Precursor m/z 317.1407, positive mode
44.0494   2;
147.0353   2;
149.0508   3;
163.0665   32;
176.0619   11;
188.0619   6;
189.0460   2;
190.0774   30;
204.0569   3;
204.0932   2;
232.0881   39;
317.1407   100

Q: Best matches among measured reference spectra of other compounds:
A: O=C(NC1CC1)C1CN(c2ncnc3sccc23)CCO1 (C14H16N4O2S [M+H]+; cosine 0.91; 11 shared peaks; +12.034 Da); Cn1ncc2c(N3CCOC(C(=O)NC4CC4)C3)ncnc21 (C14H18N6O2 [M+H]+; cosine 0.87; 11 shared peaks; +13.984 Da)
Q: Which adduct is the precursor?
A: [M+H]+
Q: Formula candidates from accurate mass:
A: C12H22F2O7 (+0.2 ppm), C16H17FN4O2 (-0.4 ppm), C13H21ClF4N2 (+1.5 ppm), C13H23F3O3S (+4.5 ppm), C11H26ClN2O4P (+4.9 ppm); 25 CHNOPSFCl formulas within 5 ppm
Q: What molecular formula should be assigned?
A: C16H17FN4O2
Q: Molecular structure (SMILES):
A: O=C(NC1CC1)C1CN(c2ncnc3ccc(F)cc23)CCO1
Q: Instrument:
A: Orbitrap ID-X
Q: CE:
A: stepped or merged NCE 20/45/60
